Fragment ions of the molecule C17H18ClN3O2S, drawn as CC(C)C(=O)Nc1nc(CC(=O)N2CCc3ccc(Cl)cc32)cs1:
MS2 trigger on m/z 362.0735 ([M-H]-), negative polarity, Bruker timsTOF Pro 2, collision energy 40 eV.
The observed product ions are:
ms2 = [(111.0566,100.0),(113.0182,8.0,"C4H5N2S-"),(137.9899,17.7),(138.9973,18.3,"C5H3N2OS-"),(152.0278,12.5,"C8H7ClN-"),(183.0356,5.8),(183.0599,12.3,"C8H11N2OS-"),(209.0392,63.0,"C9H9N2O2S-"),(265.0221,3.0,"C12H10ClN2OS-"),(362.0731,11.9,"C17H17ClN3O2S-")]
CCS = 191.1
